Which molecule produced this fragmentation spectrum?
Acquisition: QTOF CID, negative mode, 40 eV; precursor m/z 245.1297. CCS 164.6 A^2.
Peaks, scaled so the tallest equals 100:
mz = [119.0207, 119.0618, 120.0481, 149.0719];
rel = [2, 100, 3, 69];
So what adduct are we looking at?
[M-H]-
Empirical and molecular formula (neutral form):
C14H18N2O2
Proper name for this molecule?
(1S)-2,2-dimethyl-N-{5H,7H,8H-pyrano[4,3-b]pyridin-3-yl}cyclopropane-1-carboxamide
Elucidated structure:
CC1(C)CC1C(=O)Nc1cnc2c(c1)COCC2
